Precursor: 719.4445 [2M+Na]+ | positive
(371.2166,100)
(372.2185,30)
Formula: C17H28N6O2
Fragments: 371.2166 C17H28N6NaO2+
Instrument: Bruker timsTOF Pro 2
Collision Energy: 20 eV
Ccs: 270.6
